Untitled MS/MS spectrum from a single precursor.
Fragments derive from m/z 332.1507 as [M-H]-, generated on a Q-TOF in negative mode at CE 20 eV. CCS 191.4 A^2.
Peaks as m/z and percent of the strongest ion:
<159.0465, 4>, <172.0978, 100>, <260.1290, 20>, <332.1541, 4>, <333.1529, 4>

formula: C18H23NO5
smiles: O=C(O)CCN(C(=O)C1CCOc2ccccc21)C1CCOCC1
name: 3-[1-(3,4-dihydro-2H-1-benzopyran-4-yl)-N-(oxan-4-yl)formamido]propanoic acid
